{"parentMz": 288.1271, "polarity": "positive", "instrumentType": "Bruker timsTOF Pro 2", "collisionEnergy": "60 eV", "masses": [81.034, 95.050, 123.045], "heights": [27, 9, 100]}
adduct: [M+H]+
formula: C13H21NO4S
precursor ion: C13H22NO4S+
smiles: CCS(=O)(=O)CC(C)N(C)C(=O)c1cc(C)oc1C
